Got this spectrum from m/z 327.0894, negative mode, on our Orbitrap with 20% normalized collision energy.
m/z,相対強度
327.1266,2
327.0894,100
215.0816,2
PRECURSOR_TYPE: [M-H]-
Which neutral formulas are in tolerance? C13H17ClF4N2O (+0.4 ppm), C18H17ClN2O2 (-3.6 ppm), C15H20O6S (-4.2 ppm); 38 CHNOPSFCl formulas within 5 ppm
What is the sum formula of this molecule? C18H17ClN2O2
Which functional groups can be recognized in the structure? amide; benzene ring; aryl chloride
Proposed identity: 3-chloro-N-{3-[(cyclopropylcarbonyl)amino]-2-methylphenyl}benzamide
Structure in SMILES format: Cc1c(NC(=O)c2cccc(Cl)c2)cccc1NC(=O)C1CC1
